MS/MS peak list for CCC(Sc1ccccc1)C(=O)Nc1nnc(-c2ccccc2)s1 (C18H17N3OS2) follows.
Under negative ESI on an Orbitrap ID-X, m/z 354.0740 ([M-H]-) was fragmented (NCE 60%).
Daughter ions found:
mz[109.0108]=100 "C6H5S-";mz[57.9750]=33;mz[109.0396]=15;mz[95.0242]=8;mz[117.0448]=5;mz[219.0579]=4;mz[41.0139]=3;mz[72.9858]=3
